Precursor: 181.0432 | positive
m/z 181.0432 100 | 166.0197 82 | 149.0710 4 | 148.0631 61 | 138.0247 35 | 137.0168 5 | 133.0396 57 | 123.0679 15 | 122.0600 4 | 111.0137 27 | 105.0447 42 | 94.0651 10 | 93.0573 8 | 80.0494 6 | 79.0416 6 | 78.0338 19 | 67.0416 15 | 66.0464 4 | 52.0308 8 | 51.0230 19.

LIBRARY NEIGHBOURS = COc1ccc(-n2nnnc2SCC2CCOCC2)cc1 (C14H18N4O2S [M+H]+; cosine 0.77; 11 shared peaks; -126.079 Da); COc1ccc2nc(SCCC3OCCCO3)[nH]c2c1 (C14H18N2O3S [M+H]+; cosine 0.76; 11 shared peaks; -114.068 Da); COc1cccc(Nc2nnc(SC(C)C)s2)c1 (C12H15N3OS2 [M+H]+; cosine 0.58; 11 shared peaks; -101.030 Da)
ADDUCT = [M+H]+
CANDIDATE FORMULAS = C8H8N2OS (+1.1 ppm), C7H10ClFO2 (+3.3 ppm), C6H10FO3P (+4.2 ppm)
FORMULA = C8H8N2OS
PRECURSOR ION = C8H9N2OS+
FRAGMENTS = 166.0197 C7H6N2OS+, 138.0247 C6H6N2S+, 137.0168 C6H5N2S+
NEUTRAL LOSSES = CH3 (a methyl radical) to 166.0197
RDBE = 6
SMILES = COc1ccc2[nH]c(=S)[nH]c2c1
INSTRUMENT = Orbitrap ID-X, MSn scans merged into one pseudo-MS2
COLLISION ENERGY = stepped or merged NCE 20/40/45/60
